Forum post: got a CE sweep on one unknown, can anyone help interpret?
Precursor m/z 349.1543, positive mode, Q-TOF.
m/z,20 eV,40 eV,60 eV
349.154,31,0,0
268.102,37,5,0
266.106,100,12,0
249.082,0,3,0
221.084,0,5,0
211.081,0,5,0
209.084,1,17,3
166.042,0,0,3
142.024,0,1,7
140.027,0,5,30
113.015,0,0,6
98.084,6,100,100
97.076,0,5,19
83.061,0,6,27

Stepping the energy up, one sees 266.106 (C13H17ClN3O+) lose its lead to 98.084 (C5H10N2+).
- Note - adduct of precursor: [M+H]+
- What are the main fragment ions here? 266.106 C13H17ClN3O+; 209.084 C11H14ClN2+; 140.027 C7H7ClN+; 98.084 C5H10N2+; 97.076 C5H9N2+; 83.061 C4H7N2+
- Anyone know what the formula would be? C16H21ClN6O
- SMILES: Cn1cnnc1CN1CCN(C(C(N)=O)c2ccc(Cl)cc2)CC1
